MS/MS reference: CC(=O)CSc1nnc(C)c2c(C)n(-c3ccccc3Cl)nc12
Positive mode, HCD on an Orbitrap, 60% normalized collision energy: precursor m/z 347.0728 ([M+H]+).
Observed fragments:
# High [over 30%]
272.083	259.075 [C13H12ClN4+]	242.048 [C13H9ClN3+]	271.075	255.070 [C13H11N4S+]	305.062 [C14H14ClN4S+]
# Mid [5 to 30%]
43.018 [C2H3O+]	218.048	177.036 [C8H7N3S+]	290.039	152.026	176.028 [C8H6N3S+]	291.047 [C13H12ClN4S+]	240.047	227.064
